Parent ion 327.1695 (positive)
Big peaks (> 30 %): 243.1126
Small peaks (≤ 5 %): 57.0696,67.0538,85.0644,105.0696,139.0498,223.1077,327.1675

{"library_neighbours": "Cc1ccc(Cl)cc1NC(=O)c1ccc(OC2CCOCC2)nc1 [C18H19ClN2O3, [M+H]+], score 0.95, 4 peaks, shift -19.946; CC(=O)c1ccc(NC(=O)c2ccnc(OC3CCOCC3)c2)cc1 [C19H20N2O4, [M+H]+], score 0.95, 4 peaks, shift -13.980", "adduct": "[M+H]+", "formula": "C19H22N2O3", "precursor_ion": "C19H23N2O3+", "fragments": "243.1126 C14H15N2O2+; 139.0498 C6H7N2O2+; 105.0696 C8H9+", "name": "6-(oxan-4-yloxy)-N-(1-phenylethyl)pyridine-3-carboxamide", "smiles": "c1cccc(C(C)NC(=O)c2ccc(OC3CCOCC3)nc2)c1", "instrument": "Orbitrap ID-X", "collision_energy": "NCE 20%"}
